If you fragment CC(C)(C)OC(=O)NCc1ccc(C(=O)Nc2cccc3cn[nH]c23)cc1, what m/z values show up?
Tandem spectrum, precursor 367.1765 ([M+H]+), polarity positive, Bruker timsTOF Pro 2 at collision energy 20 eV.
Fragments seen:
mz: [178.0505,249.1147,250.0976,267.1242,293.1037,311.1141,349.1667,367.1773]
relInt: [13,3,2,4,66,100,2,5]
ann: ["C9H8NO3+","C15H13N4+","C15H12N3O+","C15H15N4O+","C16H13N4O2+","C16H15N4O3+","C20H21N4O2+","C20H23N4O3+"]
Collision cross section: 203.3
